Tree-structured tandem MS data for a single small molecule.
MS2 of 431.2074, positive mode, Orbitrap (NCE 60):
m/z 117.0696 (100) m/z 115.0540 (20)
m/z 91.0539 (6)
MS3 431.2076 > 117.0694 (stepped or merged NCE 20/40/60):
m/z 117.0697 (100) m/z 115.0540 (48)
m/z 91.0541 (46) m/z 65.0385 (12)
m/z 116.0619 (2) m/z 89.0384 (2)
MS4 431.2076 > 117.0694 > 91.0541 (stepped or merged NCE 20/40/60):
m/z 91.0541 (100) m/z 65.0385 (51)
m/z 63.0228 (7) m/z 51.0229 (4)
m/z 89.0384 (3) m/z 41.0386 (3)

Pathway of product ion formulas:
C25H27N4O3+ -(C16H18N4O3)-> C9H9+ -(C2H2)-> C7H7+
ADDUCT	[M+H]+
FORMULA	C25H26N4O3
NAME	N-(4-{5-[1-(1-PHENYLCYCLOPROPANECARBONYL)PIPERIDIN-4-YL]-1,2,4-OXADIAZOL-3-YL}PHENYL)ACETAMIDE
SMILES	CC(=O)Nc1ccc(-c2noc(C3CCN(C(=O)C4(c5ccccc5)CC4)CC3)n2)cc1
